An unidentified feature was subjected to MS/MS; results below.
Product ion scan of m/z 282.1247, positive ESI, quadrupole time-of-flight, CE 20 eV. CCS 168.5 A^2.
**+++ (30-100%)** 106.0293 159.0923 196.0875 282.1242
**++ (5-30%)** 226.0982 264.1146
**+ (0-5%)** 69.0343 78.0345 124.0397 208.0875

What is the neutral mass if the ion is [M+H]+? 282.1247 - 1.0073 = 281.1174 Da.
At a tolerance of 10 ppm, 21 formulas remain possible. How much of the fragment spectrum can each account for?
C13H16FN3O3 -0.5 ppm, 73%
C7H17FN7O2P +3.2 ppm, 71%
C16H15N3O2 +3.5 ppm, 100%
C11H16ClN7 +6.6 ppm, 75%
C9H12FN9O +9.0 ppm, 95%
Formula C16H15N3O2 matches the most product ion signal (+3.5 ppm, 11 rings plus double bonds).
Explaining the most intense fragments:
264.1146 C16H14N3O+, loss of water (H2O)
226.0982 C13H12N3O+, loss of C3H4O
208.0875 C13H10N3+, loss of C3H6O2 (methyl acetate or propionic acid)
196.0875 C12H10N3+, loss of C4H6O2
159.0923 C10H11N2+, loss of C6H5NO2
106.0293 C6H4NO+, loss of C10H12N2O
78.0345 C5H4N+, loss of C11H12N2O2
The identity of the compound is CC1CN(C(=O)c2cccnc2)c2ccccc2NC1=O, formula C16H15N3O2.
